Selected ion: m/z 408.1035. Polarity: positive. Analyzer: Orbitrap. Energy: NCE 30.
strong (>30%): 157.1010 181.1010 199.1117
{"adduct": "[M+H]+", "formula": "C20H22ClNO4S", "groups": "carboxylic acid, sulfonamide, benzene ring, aryl chloride", "smiles": "Cc1ccc2c(c1CCC(=O)O)CCC(NS(=O)(=O)c1ccc(Cl)cc1)C2", "name": "terutroban"}
